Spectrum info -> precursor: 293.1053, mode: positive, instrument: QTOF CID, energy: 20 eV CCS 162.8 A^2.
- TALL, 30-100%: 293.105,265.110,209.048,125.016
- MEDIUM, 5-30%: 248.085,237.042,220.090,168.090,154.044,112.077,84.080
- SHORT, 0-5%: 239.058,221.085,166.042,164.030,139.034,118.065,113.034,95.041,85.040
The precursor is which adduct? [M+H]+
Uncharged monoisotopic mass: 292.0979
Best-matching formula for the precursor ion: C15H18ClN2O2+
Deduce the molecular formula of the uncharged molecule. C15H17ClN2O2
Anyone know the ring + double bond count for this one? 8
What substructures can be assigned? lactam, benzene ring, piperazine, aryl chloride
2D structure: O=C1NC(CC2CC2)C(=O)NC1Cc1ccccc1Cl
